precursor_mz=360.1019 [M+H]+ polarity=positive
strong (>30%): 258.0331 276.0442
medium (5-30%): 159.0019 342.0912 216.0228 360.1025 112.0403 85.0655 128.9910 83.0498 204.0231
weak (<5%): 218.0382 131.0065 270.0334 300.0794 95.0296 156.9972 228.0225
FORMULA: C16H19ClFNO5
FRAGMENTS: 342.0912 C16H18ClFNO4+; 276.0442 C11H12ClFNO4+; 258.0331 C11H10ClFNO3+; 216.0228 C9H8ClFNO2+; 159.0019 C7H5ClFO+; 128.9910 C6H3ClF+; 85.0655 C5H9O+; 83.0498 C5H7O+
RDBE: 7
SMILES: C1CC(N(CCC(=O)O)C(=O)COc2ccc(F)c(Cl)c2)CCO1
INSTRUMENT: Bruker timsTOF Pro 2
COLLISION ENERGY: 20/40/60 eV combined
CCS: 182.1
